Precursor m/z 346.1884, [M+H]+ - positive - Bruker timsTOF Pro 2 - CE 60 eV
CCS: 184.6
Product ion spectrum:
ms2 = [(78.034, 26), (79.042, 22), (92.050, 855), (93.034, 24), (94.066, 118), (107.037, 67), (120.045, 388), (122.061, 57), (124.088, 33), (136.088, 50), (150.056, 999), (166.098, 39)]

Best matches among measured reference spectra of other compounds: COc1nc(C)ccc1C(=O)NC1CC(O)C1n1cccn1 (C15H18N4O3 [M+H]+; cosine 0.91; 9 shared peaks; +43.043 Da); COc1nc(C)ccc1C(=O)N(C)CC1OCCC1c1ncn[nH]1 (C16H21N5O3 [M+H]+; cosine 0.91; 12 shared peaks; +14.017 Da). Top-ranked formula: C17H23N5O3. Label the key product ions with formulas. 150.056 C8H8NO2+, 120.045 C7H6NO+, 92.050 C6H6N+. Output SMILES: COc1nc(C)ccc1C(=O)N(C)CC1OCCC1c1nc(C)n[nH]1.
